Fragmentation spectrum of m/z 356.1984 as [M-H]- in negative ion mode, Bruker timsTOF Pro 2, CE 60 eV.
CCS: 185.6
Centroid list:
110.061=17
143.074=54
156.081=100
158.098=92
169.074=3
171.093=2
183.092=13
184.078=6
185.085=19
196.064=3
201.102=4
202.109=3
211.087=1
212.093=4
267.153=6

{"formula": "C20H27N3O3", "smiles": "CCc1cccc2c(CC(=O)NC(CC(N)=O)C3CCOCC3)c[nH]c12", "name": "3-[2-(7-ethyl-1H-indol-3-yl)acetamido]-3-(oxan-4-yl)propanamide"}
